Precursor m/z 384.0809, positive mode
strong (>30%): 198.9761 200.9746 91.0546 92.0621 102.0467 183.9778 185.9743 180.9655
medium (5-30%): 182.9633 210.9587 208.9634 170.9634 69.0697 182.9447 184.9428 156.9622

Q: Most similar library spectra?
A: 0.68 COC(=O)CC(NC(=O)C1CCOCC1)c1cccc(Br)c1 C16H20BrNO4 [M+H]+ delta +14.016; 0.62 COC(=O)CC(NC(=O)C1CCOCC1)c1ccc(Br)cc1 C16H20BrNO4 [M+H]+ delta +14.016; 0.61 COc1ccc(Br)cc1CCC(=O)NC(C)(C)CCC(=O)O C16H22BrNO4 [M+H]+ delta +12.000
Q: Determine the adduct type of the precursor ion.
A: [M+H]+
Q: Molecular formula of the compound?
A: C17H22BrNO4
Q: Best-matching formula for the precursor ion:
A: C17H23BrNO4+
Q: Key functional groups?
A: ester, amide, methoxy, benzene ring, aryl bromide
Q: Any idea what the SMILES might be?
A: COC(=O)CC(NC(=O)COC1CCCC1)c1cccc(Br)c1
Q: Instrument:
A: Bruker timsTOF Pro 2
Q: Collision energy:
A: 60 eV
Q: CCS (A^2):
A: 183.9
